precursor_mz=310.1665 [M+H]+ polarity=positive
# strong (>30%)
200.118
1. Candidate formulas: C17H19N5O (+0.9 ppm), C14H28FNOS2 (-1.3 ppm), C15H24N3O2P (-4.5 ppm); 9 CHNOPSFCl formulas within 5 ppm
2. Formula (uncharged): C17H19N5O
3. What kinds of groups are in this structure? nitrile, pyridine, piperidine
4. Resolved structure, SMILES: Cc1ccc(OCC2CCN(c3ncccc3C#N)CC2)nn1
5. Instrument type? Orbitrap ID-X
6. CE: NCE 20%
